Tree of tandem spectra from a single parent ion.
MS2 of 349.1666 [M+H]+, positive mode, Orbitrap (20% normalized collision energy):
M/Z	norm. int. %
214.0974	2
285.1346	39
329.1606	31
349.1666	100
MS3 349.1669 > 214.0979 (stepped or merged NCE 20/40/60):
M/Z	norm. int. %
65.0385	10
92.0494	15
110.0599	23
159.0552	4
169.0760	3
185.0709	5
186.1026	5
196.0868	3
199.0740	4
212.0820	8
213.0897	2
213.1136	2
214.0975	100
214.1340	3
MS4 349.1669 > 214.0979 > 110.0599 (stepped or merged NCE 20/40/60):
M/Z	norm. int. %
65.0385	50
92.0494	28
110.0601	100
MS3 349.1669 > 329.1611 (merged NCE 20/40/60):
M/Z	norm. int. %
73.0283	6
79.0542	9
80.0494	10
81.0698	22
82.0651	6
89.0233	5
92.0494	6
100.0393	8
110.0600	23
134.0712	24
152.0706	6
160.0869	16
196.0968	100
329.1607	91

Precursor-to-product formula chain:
C17H22FN4O3+ -(C5H10FNO2)-> C12H12N3O+ -(C6H4N2)-> C6H8NO+
C17H22FN4O3+ -(FH)-> C17H21N4O3+
formula: C17H21FN4O3
smiles: Cc1cccc(-c2noc(CC3CCN(C(=O)OCCF)CC3)n2)n1
